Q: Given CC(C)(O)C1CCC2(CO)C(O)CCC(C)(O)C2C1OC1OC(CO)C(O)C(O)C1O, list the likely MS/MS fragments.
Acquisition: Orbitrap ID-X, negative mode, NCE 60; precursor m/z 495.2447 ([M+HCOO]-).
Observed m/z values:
> [44.9979, 188]
> [59.0135, 1000]
> [71.0135, 480]
> [85.0291, 84]
> [89.0241, 225]
> [99.0447, 88]
> [101.0240, 139]
> [113.0239, 94]
